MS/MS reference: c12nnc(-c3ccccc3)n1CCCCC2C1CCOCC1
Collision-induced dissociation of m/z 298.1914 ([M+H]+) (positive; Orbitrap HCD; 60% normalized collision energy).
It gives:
212.1185 <1.00> C13H14N3+
198.1027 <0.66> C12H12N3+
159.0792 <0.24> C9H9N3+
184.0872 <0.15> C11H10N3+
172.0871 <0.12> C10H10N3+
104.0495 <0.09>
213.1263 <0.08>
298.1918 <0.08> C18H24N3O+
185.0950 <0.07>
224.1187 <0.06> C14H14N3+
196.0871 <0.04> C12H10N3+
226.1342 <0.04> C14H16N3+
210.1029 <0.04> C13H12N3+
55.0542 <0.04> C4H7+
214.1343 <0.03> C13H16N3+
199.1105 <0.03>
